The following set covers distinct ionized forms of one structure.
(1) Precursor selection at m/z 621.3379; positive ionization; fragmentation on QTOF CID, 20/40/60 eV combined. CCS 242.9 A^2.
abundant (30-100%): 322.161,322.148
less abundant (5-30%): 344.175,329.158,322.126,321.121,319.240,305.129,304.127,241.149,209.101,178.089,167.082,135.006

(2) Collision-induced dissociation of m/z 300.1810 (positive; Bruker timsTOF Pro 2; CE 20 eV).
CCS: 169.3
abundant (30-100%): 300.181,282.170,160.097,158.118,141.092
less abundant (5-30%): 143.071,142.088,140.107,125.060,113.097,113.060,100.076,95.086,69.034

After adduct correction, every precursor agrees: 299.1743 from 621.3379 as [2M+Na]+; 299.1737 from 300.1810 as [M+H]+.
Q: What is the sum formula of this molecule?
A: C15H25NO5
Q: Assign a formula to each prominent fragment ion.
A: from the [2M+Na]+ precursor, 322.161 C15H25NNaO5+, 135.006 C5H4NaO3+
Q: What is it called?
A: 2-{4-[2-(propan-2-yl)oxolane-3-amido]oxan-4-yl}acetic acid
Q: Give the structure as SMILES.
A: CC(C)C1OCCC1C(=O)NC1(CC(=O)O)CCOCC1
